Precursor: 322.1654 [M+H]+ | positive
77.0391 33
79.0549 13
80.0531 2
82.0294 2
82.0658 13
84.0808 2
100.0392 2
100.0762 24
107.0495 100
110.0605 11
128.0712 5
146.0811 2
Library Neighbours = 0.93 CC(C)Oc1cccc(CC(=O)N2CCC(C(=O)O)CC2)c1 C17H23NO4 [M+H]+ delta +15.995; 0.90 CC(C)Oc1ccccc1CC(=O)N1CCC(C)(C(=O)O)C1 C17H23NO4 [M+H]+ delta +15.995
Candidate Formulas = C17H23NO5 (+1.6 ppm), C12H23F4NO4 (+5.6 ppm), C10H20FN7O4 (+6.4 ppm), C8H22F3N7OS (+7.0 ppm), C13H24F5NS (+9.8 ppm); 28 CHNOPSFCl formulas within 10 ppm
Formula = C17H23NO5
Fragments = 128.0712 C6H10NO2+; 110.0605 C6H8NO+; 107.0495 C7H7O+; 100.0762 C5H10NO+; 82.0658 C5H8N+; 79.0549 C6H7+; 77.0391 C6H5+
Smiles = CC(C)Oc1cccc(CC(=O)N2CCCC(O)(C(=O)O)C2)c1
Instrument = Bruker timsTOF Pro 2
Collision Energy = 60 eV
Ccs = 181.5
